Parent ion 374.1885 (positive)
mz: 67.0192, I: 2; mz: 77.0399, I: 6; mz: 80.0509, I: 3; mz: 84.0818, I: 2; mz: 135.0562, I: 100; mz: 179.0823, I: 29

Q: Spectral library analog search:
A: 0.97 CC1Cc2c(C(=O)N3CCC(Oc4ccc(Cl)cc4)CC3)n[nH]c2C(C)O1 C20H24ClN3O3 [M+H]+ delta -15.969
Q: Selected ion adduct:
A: [M+H]+
Q: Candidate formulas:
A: C20H24FN3O3 (+2.8 ppm), C23H23N3O2 (+5.9 ppm), C15H33ClFN3S2 (+6.4 ppm); 69 CHNOPSFCl formulas within 10 ppm
Q: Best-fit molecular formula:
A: C20H24FN3O3
Q: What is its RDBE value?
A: 10
Q: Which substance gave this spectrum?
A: rac-1-[(5R,7S)-5,7-dimethyl-1H,4H,5H,7H-pyrano[3,4-c]pyrazole-3-carbonyl]-4-(2-fluorophenoxy)piperidine
Q: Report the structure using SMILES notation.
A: CC1Cc2c(C(=O)N3CCC(Oc4ccccc4F)CC3)n[nH]c2C(C)O1
Q: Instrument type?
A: Bruker timsTOF Pro 2
Q: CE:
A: 60 eV
Q: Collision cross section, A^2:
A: 192.1
